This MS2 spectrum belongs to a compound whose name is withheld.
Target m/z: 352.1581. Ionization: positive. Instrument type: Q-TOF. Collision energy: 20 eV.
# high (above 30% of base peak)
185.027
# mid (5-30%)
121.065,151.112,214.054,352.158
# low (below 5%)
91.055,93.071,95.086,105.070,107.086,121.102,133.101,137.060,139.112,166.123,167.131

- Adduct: [M+H]+
- Peak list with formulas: 214.054 C9H12NO3S+; 185.027 C8H9O3S+; 167.131 C10H17NO+; 151.112 C10H15O+; 121.102 C9H13+; 121.065 C8H9O+
- Neutral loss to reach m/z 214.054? C9H14O
- Which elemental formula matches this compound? C18H25NO4S
- What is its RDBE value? 7
- In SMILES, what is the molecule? COc1ccc(S(=O)(=O)N2CC3(CCOCC3)C2C2CC2)c(C)c1
